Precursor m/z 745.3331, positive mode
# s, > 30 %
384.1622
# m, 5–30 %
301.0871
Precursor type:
[2M+Na]+
Which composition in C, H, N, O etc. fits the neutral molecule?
C18H21F2N5O
Give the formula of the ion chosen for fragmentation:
C36H42F4N10NaO2+
Translate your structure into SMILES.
c1(F)ccc(CN(C(=O)c2cn(C3CCNCC3)nn2)C2CC2)c(F)c1
Instrument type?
Bruker timsTOF Pro 2
Which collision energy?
60 eV
Collision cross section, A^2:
280.0
